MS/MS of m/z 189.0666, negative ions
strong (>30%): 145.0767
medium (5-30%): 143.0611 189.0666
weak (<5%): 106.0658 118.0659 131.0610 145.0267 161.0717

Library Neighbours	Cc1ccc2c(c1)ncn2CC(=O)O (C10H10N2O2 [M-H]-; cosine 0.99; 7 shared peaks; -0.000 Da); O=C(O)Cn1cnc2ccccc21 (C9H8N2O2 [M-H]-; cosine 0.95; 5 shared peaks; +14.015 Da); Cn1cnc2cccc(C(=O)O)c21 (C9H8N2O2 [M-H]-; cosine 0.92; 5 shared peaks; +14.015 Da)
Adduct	[M-H]-
Formula	C10H10N2O2
Groups	carboxylic acid; benzene ring; imidazole
Smiles	Cc1ccc2ncn(CC(=O)O)c2c1
Instrument	Orbitrap ID-X
Collision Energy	NCE 20
